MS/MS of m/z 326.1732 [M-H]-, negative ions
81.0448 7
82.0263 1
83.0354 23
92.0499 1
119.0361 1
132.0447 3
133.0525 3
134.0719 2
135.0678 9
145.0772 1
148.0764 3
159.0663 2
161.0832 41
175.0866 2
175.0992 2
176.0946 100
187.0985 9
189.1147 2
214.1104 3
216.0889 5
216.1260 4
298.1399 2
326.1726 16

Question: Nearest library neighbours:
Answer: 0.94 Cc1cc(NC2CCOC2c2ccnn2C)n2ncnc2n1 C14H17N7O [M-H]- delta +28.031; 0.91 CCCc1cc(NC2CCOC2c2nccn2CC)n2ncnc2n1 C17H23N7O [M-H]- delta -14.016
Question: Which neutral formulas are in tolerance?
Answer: C16H21N7O (-0.9 ppm), C14H31FNO2PS (+2.3 ppm), C11H27FN5O3P (-9.4 ppm); 29 CHNOPSFCl formulas within 10 ppm
Question: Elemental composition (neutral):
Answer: C16H21N7O
Question: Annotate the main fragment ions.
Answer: 176.0946 C8H10N5-, 161.0832 C8H9N4-, 135.0678 C6H7N4-
Question: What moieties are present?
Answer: pyrazole, pyrimidine
Question: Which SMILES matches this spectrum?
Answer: CCCc1cc(NC2CCOC2c2ccnn2C)n2ncnc2n1
Question: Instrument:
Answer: Bruker timsTOF Pro 2
Question: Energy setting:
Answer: 40 eV
Question: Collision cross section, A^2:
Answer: 193.8
